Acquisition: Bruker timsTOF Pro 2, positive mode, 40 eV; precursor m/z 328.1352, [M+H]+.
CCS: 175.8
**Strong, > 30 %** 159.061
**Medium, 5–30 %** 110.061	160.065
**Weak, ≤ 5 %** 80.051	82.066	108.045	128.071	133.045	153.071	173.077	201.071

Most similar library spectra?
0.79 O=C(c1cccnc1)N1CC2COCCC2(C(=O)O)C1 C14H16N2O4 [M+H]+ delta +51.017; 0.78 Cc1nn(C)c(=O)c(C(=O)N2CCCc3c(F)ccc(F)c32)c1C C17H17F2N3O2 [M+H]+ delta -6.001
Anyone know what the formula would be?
C19H18FNO3
Fragment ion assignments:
173.077 C12H10F+; 159.061 C11H8F+; 128.071 C6H10NO2+; 82.066 C5H8N+
Substructures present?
carboxylic acid, amide, benzene ring, piperidine, pyrrolidine, aryl fluoride
Q: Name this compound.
(1R,5S,6R)-3-[3-(4-fluoronaphthalen-1-yl)propanoyl]-3-azabicyclo[3.1.0]hexane-6-carboxylic acid
Best-matching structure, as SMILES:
O=C(O)C1C2CN(C(=O)CCc3ccc(F)c4ccccc34)CC21
